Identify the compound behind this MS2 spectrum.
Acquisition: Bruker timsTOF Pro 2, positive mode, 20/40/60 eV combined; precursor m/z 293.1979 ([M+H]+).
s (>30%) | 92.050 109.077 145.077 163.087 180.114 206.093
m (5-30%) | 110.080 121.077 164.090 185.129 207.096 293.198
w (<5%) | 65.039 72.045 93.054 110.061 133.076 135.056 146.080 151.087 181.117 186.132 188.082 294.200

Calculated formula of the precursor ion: C15H25N4O2+
How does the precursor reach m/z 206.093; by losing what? C5H13N
Composition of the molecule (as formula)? C15H24N4O2
RDBE: 6
Which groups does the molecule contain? amide; urea; pyridine
Suggested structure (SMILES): Cc1ccc(NC(=O)CCNC(=O)NC(C)C(C)C)nc1
